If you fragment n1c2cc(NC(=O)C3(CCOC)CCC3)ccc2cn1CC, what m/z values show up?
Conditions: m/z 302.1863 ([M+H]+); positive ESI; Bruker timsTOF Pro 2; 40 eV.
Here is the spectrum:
m/z | 81.070 | 113.061 | 200.083 | 242.129 | 214.098 | 79.055 | 81.034 | 174.103
Height | 999 | 871 | 669 | 640 | 519 | 425 | 425 | 315
ann | C6H9+ | C6H9O2+ | C11H10N3O+ | C14H16N3O+ | C12H12N3O+ | C6H7+ | C5H5O+ | C10H12N3+
Ion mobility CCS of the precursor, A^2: 178.4
